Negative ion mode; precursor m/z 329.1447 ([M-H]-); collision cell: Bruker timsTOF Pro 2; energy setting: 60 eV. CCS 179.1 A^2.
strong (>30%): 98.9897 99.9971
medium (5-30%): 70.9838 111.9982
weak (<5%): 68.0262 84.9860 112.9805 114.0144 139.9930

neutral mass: 330.1514
precursor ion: C17H21N4OS-
fragments: 99.9971 C2H2N3S-; 98.9897 C4H3OS-; 70.9838 C2HNS-
formula: C17H22N4OS
rdbe: 9
groups: amide, thioether, benzene ring
smiles: O=C(CSc1nnc[nH]1)NC1CCCCC1Cc1ccccc1
